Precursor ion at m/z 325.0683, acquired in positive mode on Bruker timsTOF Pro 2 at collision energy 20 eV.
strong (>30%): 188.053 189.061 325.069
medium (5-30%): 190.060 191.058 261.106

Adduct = [M+H]+
Formula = C14H16N2O3S2
Smiles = Cc1nc(-c2ccccc2)sc1CS(=O)(=O)C(C)C(N)=O
Name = 2-[(4-methyl-2-phenyl-1,3-thiazol-5-yl)methanesulfonyl]propanamide
